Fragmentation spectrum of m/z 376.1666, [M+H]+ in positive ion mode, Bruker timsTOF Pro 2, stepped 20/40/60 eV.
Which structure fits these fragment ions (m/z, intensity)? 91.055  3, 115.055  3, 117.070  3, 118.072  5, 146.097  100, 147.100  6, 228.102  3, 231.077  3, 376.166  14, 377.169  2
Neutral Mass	375.1583
Formula	C22H21N3O3
Groups	amide; lactam; benzene ring
Smiles	O=C1CN(C(=O)C2CC(=O)N(c3ccc4c(c3)CCC4)C2)c2ccccc2N1
Name	4-[1-(2,3-dihydro-1H-inden-5-yl)-5-oxopyrrolidine-3-carbonyl]-1,2,3,4-tetrahydroquinoxalin-2-one
